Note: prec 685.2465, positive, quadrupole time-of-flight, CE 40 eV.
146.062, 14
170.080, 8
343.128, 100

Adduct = [2M+H]+
Neutral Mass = 342.1191
Formula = C16H17F3N2O3
Groups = amide; lactam; alcohol; benzene ring; piperidine; trifluoromethyl
Smiles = O=C1CC(C(=O)N2CCC(O)(C(F)(F)F)CC2)c2ccccc2N1
